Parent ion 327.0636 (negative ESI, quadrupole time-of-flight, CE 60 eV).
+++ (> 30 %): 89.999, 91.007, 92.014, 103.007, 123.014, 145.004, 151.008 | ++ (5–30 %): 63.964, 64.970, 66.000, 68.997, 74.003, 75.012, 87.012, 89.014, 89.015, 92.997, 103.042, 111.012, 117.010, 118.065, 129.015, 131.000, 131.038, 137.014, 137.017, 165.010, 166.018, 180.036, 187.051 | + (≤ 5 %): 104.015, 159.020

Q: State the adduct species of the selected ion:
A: [M-H]-
Q: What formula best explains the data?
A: C11H15F3N2O4S
Q: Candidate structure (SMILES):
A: CCCN(CC(F)(F)F)C(=O)c1ccc(S(=O)(=O)NC)o1
Q: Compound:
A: 5-(methylsulfamoyl)-N-propyl-N-(2,2,2-trifluoroethyl)furan-2-carboxamide
